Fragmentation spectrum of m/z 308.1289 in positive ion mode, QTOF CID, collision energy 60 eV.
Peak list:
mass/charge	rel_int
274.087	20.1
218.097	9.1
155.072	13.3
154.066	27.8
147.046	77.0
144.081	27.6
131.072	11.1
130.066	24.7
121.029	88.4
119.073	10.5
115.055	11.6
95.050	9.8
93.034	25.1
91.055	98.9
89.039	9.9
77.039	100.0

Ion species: [M+H]+. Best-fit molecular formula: C19H17NO3. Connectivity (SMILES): CCc1cccc(C)c1NC(=O)c1cc(=O)c2ccccc2o1.
